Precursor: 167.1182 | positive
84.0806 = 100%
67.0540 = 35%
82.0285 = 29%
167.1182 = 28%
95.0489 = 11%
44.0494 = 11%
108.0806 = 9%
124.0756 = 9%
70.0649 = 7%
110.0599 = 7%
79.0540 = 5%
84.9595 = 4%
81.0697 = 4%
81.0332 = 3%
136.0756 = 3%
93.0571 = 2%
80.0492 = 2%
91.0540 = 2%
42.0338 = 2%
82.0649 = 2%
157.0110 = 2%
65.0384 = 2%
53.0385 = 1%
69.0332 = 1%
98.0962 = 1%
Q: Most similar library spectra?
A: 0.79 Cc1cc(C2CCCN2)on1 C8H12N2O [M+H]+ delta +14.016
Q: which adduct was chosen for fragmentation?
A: [M+H]+
Q: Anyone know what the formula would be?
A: C9H14N2O
Q: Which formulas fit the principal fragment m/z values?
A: 124.0756 C7H10NO+, 108.0806 C7H10N+, 95.0489 C6H7O+, 84.0806 C5H10N+, 82.0285 C4H4NO+, 70.0649 C4H8N+, 67.0540 C5H7+, 44.0494 C2H6N+
Q: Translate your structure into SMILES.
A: C1(c2cc(C)no2)CCCN1C
Q: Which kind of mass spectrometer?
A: Orbitrap ID-X
Q: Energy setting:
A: NCE 30%
